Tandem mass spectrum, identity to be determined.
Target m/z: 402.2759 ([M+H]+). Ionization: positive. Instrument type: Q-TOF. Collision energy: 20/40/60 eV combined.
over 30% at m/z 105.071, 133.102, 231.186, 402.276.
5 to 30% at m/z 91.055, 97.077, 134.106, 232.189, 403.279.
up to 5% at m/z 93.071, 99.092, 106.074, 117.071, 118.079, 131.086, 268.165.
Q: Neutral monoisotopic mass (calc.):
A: 401.2678
Q: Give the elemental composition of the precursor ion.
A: C23H36N3O3+
Q: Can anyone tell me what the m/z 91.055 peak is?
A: C7H7+
Q: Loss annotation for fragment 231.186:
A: C8H13NO3
Q: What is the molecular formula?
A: C23H35N3O3
Q: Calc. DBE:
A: 8
Q: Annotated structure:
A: COC(=O)C1CCN(C(=O)CN2CCN(Cc3ccc(C(C)C)cc3)CC2)CC1
